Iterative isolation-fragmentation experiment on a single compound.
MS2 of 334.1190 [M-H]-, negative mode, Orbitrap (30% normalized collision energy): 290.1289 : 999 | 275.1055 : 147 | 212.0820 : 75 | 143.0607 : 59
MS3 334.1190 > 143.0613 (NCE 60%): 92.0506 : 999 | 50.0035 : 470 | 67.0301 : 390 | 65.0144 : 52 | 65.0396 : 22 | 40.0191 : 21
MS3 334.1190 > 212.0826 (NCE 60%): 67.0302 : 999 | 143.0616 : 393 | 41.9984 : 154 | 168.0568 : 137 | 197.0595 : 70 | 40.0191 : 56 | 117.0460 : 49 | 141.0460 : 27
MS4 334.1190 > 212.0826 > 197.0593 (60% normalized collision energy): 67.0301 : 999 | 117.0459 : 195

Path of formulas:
C19H16N3O3- -(C10H9NO3)-> C9H7N2-
C19H16N3O3- -(C7H6O2)-> C12H10N3O- -(CH3)-> C11H7N3O-
Question: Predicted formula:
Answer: C19H17N3O3
Question: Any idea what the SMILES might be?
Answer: c1cccc(C(=O)O)c1C(=O)NC(C)c1ccc(-n2ccnc2)cc1
